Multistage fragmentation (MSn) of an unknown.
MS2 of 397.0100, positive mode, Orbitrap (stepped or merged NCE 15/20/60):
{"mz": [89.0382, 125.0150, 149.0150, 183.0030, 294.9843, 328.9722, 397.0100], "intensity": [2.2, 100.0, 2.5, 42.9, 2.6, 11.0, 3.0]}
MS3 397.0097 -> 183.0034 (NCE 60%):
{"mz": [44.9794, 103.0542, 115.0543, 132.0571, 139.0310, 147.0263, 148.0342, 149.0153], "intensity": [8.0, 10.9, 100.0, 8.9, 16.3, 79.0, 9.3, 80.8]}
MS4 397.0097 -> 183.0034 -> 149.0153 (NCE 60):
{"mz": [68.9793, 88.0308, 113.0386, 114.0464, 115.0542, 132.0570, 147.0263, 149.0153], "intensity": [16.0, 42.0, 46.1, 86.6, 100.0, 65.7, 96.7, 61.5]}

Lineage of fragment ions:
C18H16Cl3N2S+ -(C9H8Cl2N2)-> C9H8ClS+ -(H2S)-> C9H6Cl+
Adduct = [M+H]+
Formula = C18H15Cl3N2S
Class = Halobenzenes
Smiles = Clc1ccc(CSC(Cn2ccnc2)c2ccc(Cl)cc2Cl)cc1
Name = sulconazole
